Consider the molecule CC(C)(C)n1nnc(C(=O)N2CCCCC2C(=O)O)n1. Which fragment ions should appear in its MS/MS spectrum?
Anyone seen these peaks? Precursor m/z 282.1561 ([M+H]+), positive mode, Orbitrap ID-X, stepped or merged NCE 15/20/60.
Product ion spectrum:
#1 282.1570, 0.075 C12H20N5O3+
#2 226.0938, 1.000 C8H12N5O3+
#3 208.0833, 0.098 C8H10N5O2+
#4 180.0882, 0.387 C7H10N5O+
#5 152.0819, 0.072
#6 128.0706, 0.151 C6H10NO2+
#7 109.0759, 0.144
#8 84.0805, 0.279 C5H10N+
#9 67.0540, 0.058 C5H7+
#10 57.0698, 0.147 C4H9+
#11 56.0493, 0.074 C3H6N+
#12 55.0540, 0.064 C4H7+
